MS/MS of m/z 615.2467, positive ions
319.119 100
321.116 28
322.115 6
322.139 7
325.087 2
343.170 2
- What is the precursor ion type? [2M+Na]+
- Anyone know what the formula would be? C15H21ClN2O2
- MS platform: Bruker timsTOF Pro 2
- CE: 20/40/60 eV combined
- Collision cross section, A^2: 236.0
